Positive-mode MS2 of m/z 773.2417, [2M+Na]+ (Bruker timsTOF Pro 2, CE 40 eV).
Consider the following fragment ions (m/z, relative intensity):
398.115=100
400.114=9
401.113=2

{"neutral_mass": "375.1253", "formula": "C18H21N3O4S"}
